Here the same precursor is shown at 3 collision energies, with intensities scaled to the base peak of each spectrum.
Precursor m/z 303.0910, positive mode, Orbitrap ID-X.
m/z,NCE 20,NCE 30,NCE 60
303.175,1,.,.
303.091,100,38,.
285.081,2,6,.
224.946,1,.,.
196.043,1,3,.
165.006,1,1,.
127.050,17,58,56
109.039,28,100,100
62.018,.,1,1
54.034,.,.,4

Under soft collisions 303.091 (C14H15N4O2S+) leads; under hard collisions 109.039 (C5H5N2O+) leads.
{"adduct": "[M+H]+", "formula": "C14H14N4O2S", "smiles": "COc1ccc(C)c2sc(NC(=O)c3ccn(C)n3)nc12"}
